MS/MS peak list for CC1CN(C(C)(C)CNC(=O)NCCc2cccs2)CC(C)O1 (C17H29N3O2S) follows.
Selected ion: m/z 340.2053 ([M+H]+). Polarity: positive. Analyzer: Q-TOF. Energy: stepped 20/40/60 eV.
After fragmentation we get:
72.081 [40] "C4H10N+",
98.097 [10] "C6H12N+",
111.027 [73] "C6H7S+",
116.107 [17] "C6H14NO+",
128.053 [11] "C6H10NS+",
213.160 [7] "C11H21N2O2+",
225.106 [63] "C11H17N2OS+",
340.206 [100] "C17H30N3O2S+"
Collision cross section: 181.1
